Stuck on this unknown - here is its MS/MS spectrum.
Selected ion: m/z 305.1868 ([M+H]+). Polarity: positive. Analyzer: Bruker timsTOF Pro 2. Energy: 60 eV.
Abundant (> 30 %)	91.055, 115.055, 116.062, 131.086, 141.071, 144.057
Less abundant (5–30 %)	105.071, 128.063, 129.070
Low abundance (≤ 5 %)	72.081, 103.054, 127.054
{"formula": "C17H24N2O3", "smiles": "Cc1ccccc1C1CC1C(=O)N(CCN(C)C)CC(=O)O"}
